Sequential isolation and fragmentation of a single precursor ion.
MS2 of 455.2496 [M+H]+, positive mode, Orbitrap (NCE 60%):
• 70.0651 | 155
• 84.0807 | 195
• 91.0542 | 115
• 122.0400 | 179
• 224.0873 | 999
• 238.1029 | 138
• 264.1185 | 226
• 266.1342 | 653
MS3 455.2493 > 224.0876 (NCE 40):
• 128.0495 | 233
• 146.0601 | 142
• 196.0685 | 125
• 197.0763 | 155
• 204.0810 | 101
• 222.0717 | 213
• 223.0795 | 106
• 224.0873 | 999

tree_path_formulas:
C30H32FN2O+ -(C15H21NO)-> C15H11FN+
Top-ranked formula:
C30H31FN2O
Which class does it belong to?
Substituted pyrroles
What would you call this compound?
Siramesine
Translate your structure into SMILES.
Fc1ccc(-n2cc(CCCCN3CCC4(CC3)OCc3ccccc34)c3ccccc32)cc1
